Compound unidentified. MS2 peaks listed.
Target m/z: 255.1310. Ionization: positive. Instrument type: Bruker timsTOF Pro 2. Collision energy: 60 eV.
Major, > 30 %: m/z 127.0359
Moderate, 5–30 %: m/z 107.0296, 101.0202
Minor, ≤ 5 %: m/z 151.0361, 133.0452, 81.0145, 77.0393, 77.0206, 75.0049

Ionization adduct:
[M+H]+
Molecular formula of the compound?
C13H16F2N2O
Substructures:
urea, benzene ring, aryl fluoride
Deduced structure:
NC(=O)NCC1(c2ccc(F)cc2F)CCCC1
